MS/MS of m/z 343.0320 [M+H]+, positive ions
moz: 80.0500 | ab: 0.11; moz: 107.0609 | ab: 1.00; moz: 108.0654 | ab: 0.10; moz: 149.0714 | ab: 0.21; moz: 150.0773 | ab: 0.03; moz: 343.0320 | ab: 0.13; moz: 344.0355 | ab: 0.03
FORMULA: C14H12ClFN2O3S
SMILES: CC(=O)Nc1ccc(NS(=O)(=O)c2ccc(F)c(Cl)c2)cc1
INSTRUMENT: Bruker timsTOF Pro 2
COLLISION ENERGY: stepped 20/40/60 eV
CCS: 182.3
